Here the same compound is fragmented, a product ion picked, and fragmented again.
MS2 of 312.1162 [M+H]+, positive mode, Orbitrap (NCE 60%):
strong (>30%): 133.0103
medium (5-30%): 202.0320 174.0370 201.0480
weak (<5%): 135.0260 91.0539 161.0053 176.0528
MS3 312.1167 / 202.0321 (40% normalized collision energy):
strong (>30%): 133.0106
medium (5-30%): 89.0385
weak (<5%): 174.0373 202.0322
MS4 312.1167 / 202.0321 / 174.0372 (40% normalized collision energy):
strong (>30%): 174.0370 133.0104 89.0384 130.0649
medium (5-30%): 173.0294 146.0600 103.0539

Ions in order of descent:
C17H18N3OS+, minus C6H10N2 gives C11H8NOS+, minus CO gives C10H8NS+
Anyone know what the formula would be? C17H17N3OS. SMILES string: Cc1nc(-c2ccccc2)c(C(=O)NCCn2cccc2)s1.
